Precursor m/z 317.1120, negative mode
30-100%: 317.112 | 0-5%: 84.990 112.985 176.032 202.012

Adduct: [M-H]-
Formula: C14H17F3N2O3
Rdbe: 6
Instrument: Orbitrap ID-X
Collision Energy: NCE 20
